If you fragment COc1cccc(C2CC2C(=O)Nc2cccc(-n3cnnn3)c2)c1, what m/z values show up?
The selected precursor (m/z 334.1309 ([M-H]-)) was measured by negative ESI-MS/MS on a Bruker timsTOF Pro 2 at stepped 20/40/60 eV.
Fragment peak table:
```
mz:90.0344 ab:8 <C6H4N->;
mz:131.0489 ab:34 <C9H7O->;
mz:132.0575 ab:70;
mz:158.0360 ab:76;
mz:159.0446 ab:10 <C10H7O2->;
mz:184.0513 ab:11;
mz:306.1248 ab:69;
mz:334.1314 ab:100 <C18H16N5O2->
```
CCS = 191.2
